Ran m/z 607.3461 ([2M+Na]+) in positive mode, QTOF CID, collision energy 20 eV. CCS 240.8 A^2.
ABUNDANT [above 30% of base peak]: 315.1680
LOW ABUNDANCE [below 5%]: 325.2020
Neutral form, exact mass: 292.1787
Formula: C16H24N2O3
